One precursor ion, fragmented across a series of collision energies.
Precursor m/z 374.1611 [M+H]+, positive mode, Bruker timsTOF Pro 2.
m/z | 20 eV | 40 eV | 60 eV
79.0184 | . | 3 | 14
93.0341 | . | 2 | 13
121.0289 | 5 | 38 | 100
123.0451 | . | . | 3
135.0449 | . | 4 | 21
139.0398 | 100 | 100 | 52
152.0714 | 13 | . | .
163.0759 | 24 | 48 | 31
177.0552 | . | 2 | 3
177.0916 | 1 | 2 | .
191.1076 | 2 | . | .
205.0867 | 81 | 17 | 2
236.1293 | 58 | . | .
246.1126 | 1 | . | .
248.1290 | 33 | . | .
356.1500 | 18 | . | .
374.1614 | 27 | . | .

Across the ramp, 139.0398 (C7H7O3+) is the base peak at the low end and 121.0289 (C7H5O2+) at the high end.
Question: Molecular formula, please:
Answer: C20H23NO6
Question: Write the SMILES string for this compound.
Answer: Cc1oc(CN(C)C(=O)CCc2ccc3c(c2)OCCCO3)cc1C(=O)O
Question: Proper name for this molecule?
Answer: 5-{[3-(3,4-dihydro-2H-1,5-benzodioxepin-7-yl)-N-methylpropanamido]methyl}-2-methylfuran-3-carboxylic acid
